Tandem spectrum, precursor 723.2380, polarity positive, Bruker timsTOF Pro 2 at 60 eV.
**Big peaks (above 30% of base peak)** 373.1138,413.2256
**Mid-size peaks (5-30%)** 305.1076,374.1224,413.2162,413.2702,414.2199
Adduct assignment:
[2M+Na]+
Mass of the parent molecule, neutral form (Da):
350.1242
Anyone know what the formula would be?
C18H17F3N2O2
Precursor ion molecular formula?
C36H34F6N4NaO4+
